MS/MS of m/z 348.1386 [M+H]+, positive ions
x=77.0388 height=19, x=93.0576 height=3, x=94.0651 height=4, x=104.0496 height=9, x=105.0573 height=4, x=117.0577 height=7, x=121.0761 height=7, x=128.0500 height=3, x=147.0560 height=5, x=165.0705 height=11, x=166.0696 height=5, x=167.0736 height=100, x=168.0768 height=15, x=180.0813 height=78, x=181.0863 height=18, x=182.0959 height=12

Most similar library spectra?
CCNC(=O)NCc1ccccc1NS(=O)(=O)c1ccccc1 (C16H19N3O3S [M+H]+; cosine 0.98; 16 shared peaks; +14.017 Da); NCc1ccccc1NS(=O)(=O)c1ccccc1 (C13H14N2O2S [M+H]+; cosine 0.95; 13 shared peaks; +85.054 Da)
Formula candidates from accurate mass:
C17H21N3O3S (+2.8 ppm), C16H24Cl2FN3 (-5.2 ppm), C12H21F4N3O2S (+6.5 ppm); 72 CHNOPSFCl formulas within 10 ppm
Which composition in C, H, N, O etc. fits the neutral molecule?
C17H21N3O3S
Characteristic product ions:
77.0388 = phenyl
Structure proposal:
CCCNC(=O)NCc1ccccc1NS(=O)(=O)c1ccccc1
State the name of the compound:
1-[(2-benzenesulfonamidophenyl)methyl]-3-propylurea
Which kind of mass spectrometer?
Bruker timsTOF Pro 2
Which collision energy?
60 eV
Collision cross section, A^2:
179.0
